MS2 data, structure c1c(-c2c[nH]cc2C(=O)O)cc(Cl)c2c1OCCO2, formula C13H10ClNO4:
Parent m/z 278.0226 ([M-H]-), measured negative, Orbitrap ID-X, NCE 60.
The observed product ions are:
ABUNDANT (over 30%): 142.0292 114.0344 160.0397 206.0006 [C10H5ClNO2-]
LESS ABUNDANT (5 to 30%): 170.0241 [C10H4NO2-] 204.0215 [C11H7ClNO-] 140.0500 [C10H6N-] 178.0058 [C9H5ClNO-]
LOW ABUNDANCE (up to 5%): 90.0344
